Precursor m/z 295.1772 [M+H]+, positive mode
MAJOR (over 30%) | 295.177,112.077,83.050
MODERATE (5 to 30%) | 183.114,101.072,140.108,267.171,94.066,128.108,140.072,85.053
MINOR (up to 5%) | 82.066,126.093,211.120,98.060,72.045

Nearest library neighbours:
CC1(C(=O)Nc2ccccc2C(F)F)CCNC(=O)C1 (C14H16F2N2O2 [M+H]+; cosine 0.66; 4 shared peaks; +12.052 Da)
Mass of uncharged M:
294.1692
Write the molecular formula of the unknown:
C14H22N4O3
What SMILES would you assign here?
O1CCN(C(=O)Cn2cc(CCCO)nn2)C(C2CC2)C1
MS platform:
Bruker timsTOF Pro 2
Collision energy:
20/40/60 eV combined
Collision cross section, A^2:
173.8
